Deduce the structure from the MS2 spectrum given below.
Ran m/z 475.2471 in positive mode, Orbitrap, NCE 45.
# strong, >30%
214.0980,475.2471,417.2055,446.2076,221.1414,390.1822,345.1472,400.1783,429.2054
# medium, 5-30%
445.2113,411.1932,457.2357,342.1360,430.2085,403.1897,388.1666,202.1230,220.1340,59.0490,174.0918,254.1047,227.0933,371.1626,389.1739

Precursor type [M+H]+; M(neutral) = 475.2471 - 1.0073 = 474.2398 Da.
Tolerance 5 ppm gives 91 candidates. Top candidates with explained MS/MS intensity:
C25H35ClN4O3 +0.1 ppm, 75%
C24H35N4O4P +0.5 ppm, 82%
C26H30N6O3 +4.0 ppm, 95%
C26H30N6O3 is favoured by the fragmentation data (+4.0 ppm; RDBE 15).
How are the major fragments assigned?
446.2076 C24H26N6O3+, loss of C2H5
417.2055 C23H25N6O2+, loss of C3H6O
400.1783 C23H22N5O2+, loss of C3H9NO
221.1414 C13H19NO2+, loss of C13H12N5O
214.0980 C12H12N3O+, loss of C14H19N3O2
Fragment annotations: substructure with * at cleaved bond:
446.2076 *Oc1cc(N2CCC(O)CC2)ccc1Nc1ncc2c(n1)N(C)c1ccccc1C(=O)N2C
221.1414 *c1ccc(N2CCC(O)CC2)cc1OCC
Answer: XMD8-92; C26H30N6O3; CCOc1cc(N2CCC(O)CC2)ccc1Nc1ncc2c(n1)N(C)c1ccccc1C(=O)N2C
